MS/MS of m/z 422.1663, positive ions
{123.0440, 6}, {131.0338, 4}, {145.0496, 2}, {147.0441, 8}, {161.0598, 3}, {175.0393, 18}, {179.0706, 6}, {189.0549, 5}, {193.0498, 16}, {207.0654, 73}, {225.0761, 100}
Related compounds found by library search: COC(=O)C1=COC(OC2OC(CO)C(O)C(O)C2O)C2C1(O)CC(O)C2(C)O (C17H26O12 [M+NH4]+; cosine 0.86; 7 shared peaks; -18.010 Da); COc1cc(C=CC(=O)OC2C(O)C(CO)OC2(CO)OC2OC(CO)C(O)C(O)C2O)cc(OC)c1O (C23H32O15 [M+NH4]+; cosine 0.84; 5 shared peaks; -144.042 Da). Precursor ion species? [M+NH4]+. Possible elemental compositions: C14H25FO12 (-1.3 ppm), C17H24O11 (+1.5 ppm), C19H30ClO3PS (-4.2 ppm); 84 CHNOPSFCl formulas within 5 ppm. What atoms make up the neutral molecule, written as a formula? C17H24O11. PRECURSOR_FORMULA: C17H28NO11+. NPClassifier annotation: Terpenoids / Monoterpenoids / Iridoids monoterpenoids. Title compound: Deacetylasperulosidic acid methyl ester. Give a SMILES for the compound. COC(=O)C1=COC(OC2OC(CO)C(O)C(O)C2O)C2C(CO)=CC(O)C12. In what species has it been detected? Gardenia jasminoides, Mussaenda pubescens, Rothmannia macrophylla, Rothmannia globosa and 7 more. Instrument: Orbitrap ID-X. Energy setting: 20% (normalized).
